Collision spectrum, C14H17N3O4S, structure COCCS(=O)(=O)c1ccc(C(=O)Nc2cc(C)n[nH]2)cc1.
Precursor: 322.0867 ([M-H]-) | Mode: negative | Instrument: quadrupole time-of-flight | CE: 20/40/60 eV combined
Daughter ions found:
# above 30% of base peak
122.036 [C5H4N3O-] 322.088 [C14H16N3O4S-] 199.076
# 5-30%
290.062 [C13H12N3O3S-] 139.994 76.032 [C6H4-]
# below 5%
184.051 [C10H6N3O-]
Collision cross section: 179.6
